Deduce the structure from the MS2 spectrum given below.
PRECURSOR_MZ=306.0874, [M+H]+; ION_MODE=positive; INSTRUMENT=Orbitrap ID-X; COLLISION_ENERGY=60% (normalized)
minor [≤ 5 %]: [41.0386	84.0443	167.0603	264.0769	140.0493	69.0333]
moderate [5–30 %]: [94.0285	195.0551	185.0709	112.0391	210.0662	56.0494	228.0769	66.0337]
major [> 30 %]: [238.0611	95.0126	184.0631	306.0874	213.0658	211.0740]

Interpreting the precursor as [M+H]+ gives M = 306.0874 - 1.0073, i.e. 305.0801 Da.
Candidates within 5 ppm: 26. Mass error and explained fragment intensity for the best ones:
C8H13FN7O3P -0.1 ppm, 100%
C17H11N3O3 +0.3 ppm, 100%
C9H13ClFN7O2 -0.7 ppm, 100%
C11H12N7O2P +3.7 ppm, 100%
Parsimony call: C17H11N3O3 (+0.3 ppm, RDBE 14) beats C11H12N7O2P, which covers the fragments equally but needs more heteroatom kinds.
Reading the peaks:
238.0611 C13H8N3O2+, loss of C4H4O
211.0740 C12H9N3O+, loss of C5H3O2
210.0662 C12H8N3O+, loss of C5H4O2
195.0551 C12H7N2O+, loss of C5H5NO2
112.0391 C5H6NO2+, loss of C12H6N2O
95.0126 C5H3O2+, loss of C12H9N3O
94.0285 C5H4NO+, loss of C12H8N2O2
66.0337 C4H4N+, loss of C13H8N2O3
41.0386 C3H5+, loss of C14H7N3O3
Verdict: N-[3-([1,3]oxazolo[4,5-b]pyridin-2-yl)phenyl]furan-2-carboxamide, formula C17H11N3O3, SMILES O=C(Nc1cccc(-c2nc3ncccc3o2)c1)c1ccco1.
